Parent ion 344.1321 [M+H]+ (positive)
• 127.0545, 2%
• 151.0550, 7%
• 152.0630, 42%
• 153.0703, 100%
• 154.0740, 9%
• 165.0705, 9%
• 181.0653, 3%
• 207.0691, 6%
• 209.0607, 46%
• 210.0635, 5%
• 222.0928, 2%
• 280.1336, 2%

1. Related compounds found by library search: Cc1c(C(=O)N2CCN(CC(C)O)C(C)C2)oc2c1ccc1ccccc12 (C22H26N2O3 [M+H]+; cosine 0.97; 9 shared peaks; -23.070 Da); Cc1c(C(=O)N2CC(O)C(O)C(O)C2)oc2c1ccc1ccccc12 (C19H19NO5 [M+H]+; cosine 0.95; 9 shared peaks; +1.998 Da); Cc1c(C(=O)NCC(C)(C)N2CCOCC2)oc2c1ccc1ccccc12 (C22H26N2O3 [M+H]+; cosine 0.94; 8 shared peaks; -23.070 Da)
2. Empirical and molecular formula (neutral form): C19H21NO3S
3. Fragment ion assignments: 209.0607 C14H9O2+; 165.0705 C13H9+; 153.0703 C12H9+; 152.0630 C12H8+; 151.0550 C12H7+
4. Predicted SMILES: Cc1c(C(=O)N(C)C(C)CS(C)=O)oc2c1ccc1ccccc12
5. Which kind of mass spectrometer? Bruker timsTOF Pro 2
6. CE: 60 eV
7. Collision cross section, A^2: 179.7
